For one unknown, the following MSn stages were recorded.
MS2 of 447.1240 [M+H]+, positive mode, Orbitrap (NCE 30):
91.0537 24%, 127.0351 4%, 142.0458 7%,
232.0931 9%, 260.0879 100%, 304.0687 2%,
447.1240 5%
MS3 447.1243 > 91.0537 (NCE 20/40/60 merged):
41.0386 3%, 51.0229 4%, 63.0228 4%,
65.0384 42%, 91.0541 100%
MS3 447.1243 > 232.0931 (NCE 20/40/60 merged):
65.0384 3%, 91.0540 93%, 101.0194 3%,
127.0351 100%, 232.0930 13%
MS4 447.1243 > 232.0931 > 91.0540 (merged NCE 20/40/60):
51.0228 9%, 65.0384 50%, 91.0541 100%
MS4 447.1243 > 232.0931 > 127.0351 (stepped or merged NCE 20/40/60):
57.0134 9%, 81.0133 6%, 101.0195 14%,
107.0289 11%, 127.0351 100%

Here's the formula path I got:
C22H16F5N4O+ -(C15H9F5N4O)-> C7H7+
C22H16F5N4O+ -(C8H4F3N3O)-> C14H12F2N+ -(C7H5F2N)-> C7H7+
C22H16F5N4O+ -(C8H4F3N3O)-> C14H12F2N+ -(C7H7N)-> C7H5F2+
1. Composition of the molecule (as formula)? C22H15F5N4O
2. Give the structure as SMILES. O=C(NCc1ccc(F)cc1F)c1ccc(Cn2c(C(F)(F)F)nc3cccnc32)cc1
3. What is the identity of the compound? N-[(2,4-DIFLUOROPHENYL)METHYL]-4-{[2-(TRIFLUOROMETHYL)-3H-IMIDAZO[4,5-B]PYRIDIN-3-YL]METHYL}BENZAMIDE
